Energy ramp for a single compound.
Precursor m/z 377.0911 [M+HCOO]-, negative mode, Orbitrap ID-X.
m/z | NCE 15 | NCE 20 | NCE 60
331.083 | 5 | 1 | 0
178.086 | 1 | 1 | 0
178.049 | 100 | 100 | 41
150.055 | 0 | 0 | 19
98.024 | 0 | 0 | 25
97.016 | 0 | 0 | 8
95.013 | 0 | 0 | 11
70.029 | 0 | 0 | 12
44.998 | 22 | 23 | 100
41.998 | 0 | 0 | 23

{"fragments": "41.998 CNO-", "formula": "C17H17ClN2O3", "smiles": "Cc1ccc(N2CC(C(=O)NCc3ccco3)CC2=O)cc1Cl"}
